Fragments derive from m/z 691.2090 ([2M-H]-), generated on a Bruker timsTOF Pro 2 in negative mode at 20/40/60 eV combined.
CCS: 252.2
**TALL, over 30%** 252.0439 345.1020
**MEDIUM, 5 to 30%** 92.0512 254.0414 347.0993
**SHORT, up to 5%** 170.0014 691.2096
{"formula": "C18H19ClN2O3", "fragments": "345.1020 C18H18ClN2O3-; 252.0439 C12H11ClNO3-; 92.0512 C6H6N-", "groups": "amide; phenol; alcohol; benzene ring; pyridine; piperidine; aryl chloride", "smiles": "O=C(c1cc(O)ccc1Cl)N1CCC(O)(Cc2ccncc2)CC1", "name": "1-(2-chloro-5-hydroxybenzoyl)-4-[(pyridin-4-yl)methyl]piperidin-4-ol"}
